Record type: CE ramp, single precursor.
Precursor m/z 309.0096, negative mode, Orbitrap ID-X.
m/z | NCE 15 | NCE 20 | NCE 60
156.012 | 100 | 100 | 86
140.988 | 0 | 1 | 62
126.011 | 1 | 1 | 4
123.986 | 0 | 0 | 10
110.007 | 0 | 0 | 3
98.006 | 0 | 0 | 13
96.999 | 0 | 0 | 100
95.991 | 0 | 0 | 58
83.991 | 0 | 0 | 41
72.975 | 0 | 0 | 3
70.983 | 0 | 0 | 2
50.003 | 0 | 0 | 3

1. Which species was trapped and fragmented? [M-H]-
2. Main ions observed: 123.986 C5H2NOS-, 98.006 C4H4NS-, 96.999 C4H3NS-, 95.991 C4H2NS-
3. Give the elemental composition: C13H11ClN2O3S
4. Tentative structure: COC(=O)c1sccc1NC(=O)Nc1ccc(Cl)cc1
